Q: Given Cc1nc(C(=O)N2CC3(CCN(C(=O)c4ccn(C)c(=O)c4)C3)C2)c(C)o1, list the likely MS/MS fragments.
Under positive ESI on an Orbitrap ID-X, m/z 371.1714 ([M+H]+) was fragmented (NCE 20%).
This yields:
371.1709 100 C19H23N4O4+
249.1231 3
231.1128 55 C13H15N2O2+
219.1128 23 C12H15N2O2+
207.1125 8 C11H15N2O2+
165.0660 3 C8H9N2O2+
153.0657 12 C7H9N2O2+
142.0497 30
136.0392 14 C7H6NO2+
96.0807 3 C6H10N+
